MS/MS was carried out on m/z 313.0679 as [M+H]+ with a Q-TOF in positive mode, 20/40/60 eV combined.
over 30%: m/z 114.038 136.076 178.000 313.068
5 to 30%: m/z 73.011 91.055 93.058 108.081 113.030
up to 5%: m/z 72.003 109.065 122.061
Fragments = 178.000 C5H8NO2S2+, 136.076 C8H10NO+, 114.038 C5H8NS+, 113.030 C5H7NS+, 109.065 C7H9O+, 108.081 C7H10N+, 93.058 C6H7N+, 91.055 C7H7+
Formula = C13H16N2O3S2
Rdbe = 7
Smiles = s1c(C)nc(C)c1S(=O)(=O)Nc1cc(CC)ccc1O
Name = N-(5-ethyl-2-hydroxyphenyl)-2,4-dimethyl-1,3-thiazole-5-sulfonamide
